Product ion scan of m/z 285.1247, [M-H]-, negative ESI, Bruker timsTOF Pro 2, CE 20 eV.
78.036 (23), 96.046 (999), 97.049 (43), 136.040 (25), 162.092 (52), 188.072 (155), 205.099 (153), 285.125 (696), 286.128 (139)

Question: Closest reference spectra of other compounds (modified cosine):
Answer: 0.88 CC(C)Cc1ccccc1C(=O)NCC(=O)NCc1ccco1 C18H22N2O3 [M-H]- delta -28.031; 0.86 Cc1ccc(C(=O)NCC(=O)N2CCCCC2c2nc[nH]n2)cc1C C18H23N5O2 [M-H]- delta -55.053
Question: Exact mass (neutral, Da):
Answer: 286.1317
Question: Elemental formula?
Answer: C16H18N2O3
Question: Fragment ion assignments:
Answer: 205.099 C11H13N2O2-; 188.072 C11H10NO2-; 162.092 C10H12NO-; 96.046 C5H6NO-
Question: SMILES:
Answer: Cc1ccc(C(=O)NCC(=O)NCc2ccco2)c(C)c1
